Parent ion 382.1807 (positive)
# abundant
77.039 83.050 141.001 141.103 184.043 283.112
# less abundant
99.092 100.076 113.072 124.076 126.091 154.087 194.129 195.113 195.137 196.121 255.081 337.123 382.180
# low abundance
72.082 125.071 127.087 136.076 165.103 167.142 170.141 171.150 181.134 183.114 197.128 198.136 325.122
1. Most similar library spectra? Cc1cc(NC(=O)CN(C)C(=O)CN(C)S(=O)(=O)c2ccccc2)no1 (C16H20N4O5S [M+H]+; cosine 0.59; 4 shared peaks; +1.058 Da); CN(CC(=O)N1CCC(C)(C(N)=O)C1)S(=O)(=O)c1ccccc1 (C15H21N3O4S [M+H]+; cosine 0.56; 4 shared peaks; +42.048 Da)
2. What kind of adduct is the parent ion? [M+H]+
3. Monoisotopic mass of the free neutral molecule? 381.1722
4. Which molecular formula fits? C18H27N3O4S
5. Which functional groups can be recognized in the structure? amide; tertiary amine; sulfonamide; benzene ring; piperazine
6. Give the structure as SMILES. CCN1CCN(C(=O)CN(C)S(=O)(=O)c2ccccc2)CC12CCOC2
7. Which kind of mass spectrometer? Bruker timsTOF Pro 2
8. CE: 40 eV
9. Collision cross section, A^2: 182.2
